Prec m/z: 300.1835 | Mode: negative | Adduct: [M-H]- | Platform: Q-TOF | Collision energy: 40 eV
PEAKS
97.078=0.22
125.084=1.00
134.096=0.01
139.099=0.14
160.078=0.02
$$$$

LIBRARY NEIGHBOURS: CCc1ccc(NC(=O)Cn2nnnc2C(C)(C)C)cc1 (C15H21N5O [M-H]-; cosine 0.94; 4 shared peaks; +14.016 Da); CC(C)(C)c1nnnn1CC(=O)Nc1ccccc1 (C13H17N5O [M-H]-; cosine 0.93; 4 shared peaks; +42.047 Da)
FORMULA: C16H23N5O
FRAGMENTS: 139.099 C6H11N4-, 125.084 C5H9N4-
RDBE: 8
SMILES: Cc1cc(C)c(NC(=O)Cn2nnnc2C(C)(C)C)c(C)c1
